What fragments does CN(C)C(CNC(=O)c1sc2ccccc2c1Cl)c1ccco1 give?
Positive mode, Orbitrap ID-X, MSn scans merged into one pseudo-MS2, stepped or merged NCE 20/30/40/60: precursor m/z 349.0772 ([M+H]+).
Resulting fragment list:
194.9666 = 100 (C9H4ClOS+) | 304.0196 = 62 (C15H11ClNO2S+) | 166.9717 = 47 (C8H4ClS+) | 122.9995 = 43 | 132.0028 = 35 (C8H4S+)
136.0392 = 6 (C7H6NO2+) | 92.9793 = 4 | 72.9839 = 4 | 88.0307 = 3 | 95.0126 = 3
235.9931 = 2 (C11H7ClNOS+)
